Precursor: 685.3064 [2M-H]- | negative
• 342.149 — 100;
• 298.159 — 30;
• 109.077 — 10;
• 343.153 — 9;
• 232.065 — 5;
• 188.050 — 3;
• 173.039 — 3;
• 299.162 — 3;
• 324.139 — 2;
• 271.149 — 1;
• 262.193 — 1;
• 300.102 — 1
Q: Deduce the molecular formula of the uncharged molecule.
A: C15H25N3O4S
Q: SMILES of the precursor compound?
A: CC(C)n1cc(S(=O)(=O)N2CCCCC2CCCC(=O)O)cn1
Q: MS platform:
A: Bruker timsTOF Pro 2
Q: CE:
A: 60 eV
Q: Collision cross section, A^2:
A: 249.2
